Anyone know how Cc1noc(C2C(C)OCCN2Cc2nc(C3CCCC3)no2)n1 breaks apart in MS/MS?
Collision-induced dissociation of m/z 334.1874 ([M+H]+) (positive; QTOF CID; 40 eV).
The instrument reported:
major, above 30% of base peak: m/z 112.076
moderate, 5-30%: m/z 196.108	153.103
minor, below 5%: m/z 69.045	155.080	100.076	84.044
Collision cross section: 178.4
